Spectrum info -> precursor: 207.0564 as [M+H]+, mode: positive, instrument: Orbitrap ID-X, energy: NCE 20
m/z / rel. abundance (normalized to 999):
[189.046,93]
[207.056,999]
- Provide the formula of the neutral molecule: C10H7FN2O2
- Which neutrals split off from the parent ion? H2O (water) to 189.046
- Substructure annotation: carboxylic acid, benzene ring, pyrazole, aryl fluoride
- Annotation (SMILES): O=C(O)c1ccn(-c2ccccc2F)n1
